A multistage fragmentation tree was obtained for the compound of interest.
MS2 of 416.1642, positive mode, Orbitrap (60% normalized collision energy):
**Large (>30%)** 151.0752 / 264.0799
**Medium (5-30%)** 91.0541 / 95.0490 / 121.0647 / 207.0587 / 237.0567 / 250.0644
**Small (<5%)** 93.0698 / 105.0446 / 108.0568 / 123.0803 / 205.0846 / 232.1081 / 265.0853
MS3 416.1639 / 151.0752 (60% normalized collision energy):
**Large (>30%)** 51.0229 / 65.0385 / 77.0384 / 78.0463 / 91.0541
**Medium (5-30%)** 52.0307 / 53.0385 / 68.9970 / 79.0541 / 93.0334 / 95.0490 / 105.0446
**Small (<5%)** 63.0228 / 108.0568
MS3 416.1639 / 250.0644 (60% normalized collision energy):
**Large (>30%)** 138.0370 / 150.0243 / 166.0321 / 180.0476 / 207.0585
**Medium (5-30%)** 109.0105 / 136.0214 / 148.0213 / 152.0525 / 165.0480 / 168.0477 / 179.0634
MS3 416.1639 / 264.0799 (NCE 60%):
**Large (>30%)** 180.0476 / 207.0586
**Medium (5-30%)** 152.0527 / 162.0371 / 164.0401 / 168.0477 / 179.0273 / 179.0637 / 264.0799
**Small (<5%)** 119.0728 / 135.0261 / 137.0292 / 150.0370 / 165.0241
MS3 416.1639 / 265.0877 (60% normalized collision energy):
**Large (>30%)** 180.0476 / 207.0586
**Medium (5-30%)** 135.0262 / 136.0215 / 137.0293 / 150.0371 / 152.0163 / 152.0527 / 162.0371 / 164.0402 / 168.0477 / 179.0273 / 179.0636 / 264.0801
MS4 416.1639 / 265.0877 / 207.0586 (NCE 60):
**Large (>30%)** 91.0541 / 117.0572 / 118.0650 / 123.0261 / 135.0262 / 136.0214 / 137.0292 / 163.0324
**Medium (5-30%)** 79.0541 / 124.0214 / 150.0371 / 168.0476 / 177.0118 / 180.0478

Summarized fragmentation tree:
C21H26N3O4S+, minus C12H15N3O2S gives C9H11O2+
C21H26N3O4S+, minus C10H14O2 gives C11H12N3O2S+
C21H26N3O4S+, minus C9H12O2 gives C12H14N3O2S+
C21H26N3O4S+, minus C9H11O2 gives C12H15N3O2S+
- What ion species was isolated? [M+H]+
- Neutral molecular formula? C21H25N3O4S
- Candidate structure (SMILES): n1(C)c(=O)c2c(SCc3cc(OC)cc(OC)c3)c(CCC)cnc2n(C)c1=O
